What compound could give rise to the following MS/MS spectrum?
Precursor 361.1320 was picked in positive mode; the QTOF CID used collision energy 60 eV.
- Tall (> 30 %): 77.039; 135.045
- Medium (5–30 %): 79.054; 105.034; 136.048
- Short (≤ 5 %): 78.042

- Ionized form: [M+H]+
- Fragment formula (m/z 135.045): C8H7O2+
- Neutral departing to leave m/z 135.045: C11H15ClN2O
- What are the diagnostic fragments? 135.045 = methylenedioxybenzyl or methoxybenzoyl; 77.039 = phenyl
- Which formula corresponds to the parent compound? C19H21ClN2O3
- Which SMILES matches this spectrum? CCN(CC(=O)NCc1ccc(Cl)cc1)Cc1ccc2c(c1)OCO2
